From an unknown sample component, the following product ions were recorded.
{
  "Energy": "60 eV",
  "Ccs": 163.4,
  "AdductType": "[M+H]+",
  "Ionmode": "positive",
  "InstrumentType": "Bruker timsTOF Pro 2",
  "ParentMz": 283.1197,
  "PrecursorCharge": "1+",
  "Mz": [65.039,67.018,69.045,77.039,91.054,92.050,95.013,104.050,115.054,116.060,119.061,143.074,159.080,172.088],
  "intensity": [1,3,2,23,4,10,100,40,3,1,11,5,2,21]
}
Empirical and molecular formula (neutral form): C15H14N4O2. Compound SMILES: O=C(NCCc1nc(-c2ccccc2)n[nH]1)c1ccco1.
